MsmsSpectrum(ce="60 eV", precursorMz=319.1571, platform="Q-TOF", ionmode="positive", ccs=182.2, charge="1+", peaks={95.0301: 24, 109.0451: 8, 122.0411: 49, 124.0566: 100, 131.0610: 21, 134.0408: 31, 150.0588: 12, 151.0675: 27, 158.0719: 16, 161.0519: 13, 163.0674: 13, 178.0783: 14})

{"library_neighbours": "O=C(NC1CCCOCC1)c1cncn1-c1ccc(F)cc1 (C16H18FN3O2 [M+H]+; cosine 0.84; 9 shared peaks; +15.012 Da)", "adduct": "[M+H]+", "neutral_mass": "318.1492", "formula": "C16H19FN4O2", "fragments": "178.0783 C9H9FN3+, 163.0674 C9H8FN2+, 161.0519 C9H6FN2+, 109.0451 C7H6F+, 95.0301 C6H4F+", "smiles": "CC(C)(C)C(=O)NCC(=O)Nc1cnn(-c2ccccc2F)c1"}
